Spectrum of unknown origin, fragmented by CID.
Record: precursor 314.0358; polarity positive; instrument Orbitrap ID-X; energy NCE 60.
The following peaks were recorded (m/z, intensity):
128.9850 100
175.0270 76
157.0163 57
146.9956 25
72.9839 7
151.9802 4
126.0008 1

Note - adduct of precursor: [M+H]+
Write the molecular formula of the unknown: C12H12ClN3O3S
Give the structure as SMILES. CCn1cc(Cl)c(C(=O)Nc2ccsc2C(=O)OC)n1
